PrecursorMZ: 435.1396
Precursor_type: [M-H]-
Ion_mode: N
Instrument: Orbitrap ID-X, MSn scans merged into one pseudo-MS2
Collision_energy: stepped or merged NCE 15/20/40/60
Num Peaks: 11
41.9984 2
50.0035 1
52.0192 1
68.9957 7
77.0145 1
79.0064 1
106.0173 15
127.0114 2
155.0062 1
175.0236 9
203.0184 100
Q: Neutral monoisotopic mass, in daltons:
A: 436.1471
Q: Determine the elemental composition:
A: C19H19F3N6O3
Q: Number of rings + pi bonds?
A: 12
Q: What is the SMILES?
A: COc1ccccc1NC(=O)N1CCC(COc2ccc3nnc(C(F)(F)F)n3n2)C1
